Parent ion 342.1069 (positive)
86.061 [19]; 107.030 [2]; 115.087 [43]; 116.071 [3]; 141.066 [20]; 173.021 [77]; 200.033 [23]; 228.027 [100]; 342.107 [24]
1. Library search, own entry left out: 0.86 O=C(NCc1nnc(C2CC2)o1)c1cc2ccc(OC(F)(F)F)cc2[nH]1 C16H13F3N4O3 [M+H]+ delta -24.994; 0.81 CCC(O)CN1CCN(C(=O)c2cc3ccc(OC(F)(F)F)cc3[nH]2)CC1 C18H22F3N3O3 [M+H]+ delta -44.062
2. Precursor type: [M+H]+
3. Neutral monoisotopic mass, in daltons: 341.0987
4. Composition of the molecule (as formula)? C15H14F3N3O3
5. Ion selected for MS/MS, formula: C15H15F3N3O3+
6. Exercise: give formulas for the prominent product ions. 228.027 C10H5F3NO2+; 200.033 C9H5F3NO+; 141.066 C6H9N2O2+; 115.087 C5H11N2O+; 86.061 C4H8NO+
7. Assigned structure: C(F)(F)(F)Oc1ccc2cc(C(=O)N3CC(C(=O)NC)C3)[nH]c2c1
8. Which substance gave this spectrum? N-methyl-1-[6-(trifluoromethoxy)-1H-indole-2-carbonyl]azetidine-3-carboxamide
9. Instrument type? Bruker timsTOF Pro 2
10. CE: 20/40/60 eV combined
11. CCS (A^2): 178.1
